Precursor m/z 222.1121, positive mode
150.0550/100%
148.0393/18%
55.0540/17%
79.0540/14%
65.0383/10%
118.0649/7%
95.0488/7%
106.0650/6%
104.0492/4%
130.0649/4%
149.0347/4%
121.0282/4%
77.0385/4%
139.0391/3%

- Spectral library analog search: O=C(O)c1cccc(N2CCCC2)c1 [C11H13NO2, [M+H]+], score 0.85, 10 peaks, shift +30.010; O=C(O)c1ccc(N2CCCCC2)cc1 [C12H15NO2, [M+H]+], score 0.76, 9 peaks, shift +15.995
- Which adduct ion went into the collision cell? [M+H]+
- Based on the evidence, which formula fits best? C12H15NO3
- Molecular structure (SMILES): O=C(O)c1ccc(N2CCC(O)CC2)cc1
- Molecule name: 4-(4-hydroxypiperidin-1-yl)benzoic acid
- Instrument: Orbitrap ID-X
- Which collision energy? NCE 60
